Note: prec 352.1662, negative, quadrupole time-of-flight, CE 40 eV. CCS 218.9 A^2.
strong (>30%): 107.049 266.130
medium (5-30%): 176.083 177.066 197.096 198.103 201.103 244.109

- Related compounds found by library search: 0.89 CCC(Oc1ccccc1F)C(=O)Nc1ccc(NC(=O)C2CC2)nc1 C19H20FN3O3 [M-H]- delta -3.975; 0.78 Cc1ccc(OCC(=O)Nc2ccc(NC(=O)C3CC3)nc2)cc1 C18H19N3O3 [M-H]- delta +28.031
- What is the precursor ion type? [M-H]-
- Possible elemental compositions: C18H25F2N3S (-0.7 ppm), C20H23N3O3 (-1.3 ppm), C17H33Cl2NS (+6.8 ppm), C18H20FN7 (-8.3 ppm); 47 CHNOPSFCl formulas within 10 ppm
- Molecular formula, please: C20H23N3O3
- Structural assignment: CCC(Oc1ccccc1C)C(=O)Nc1ccc(NC(=O)C2CC2)nc1
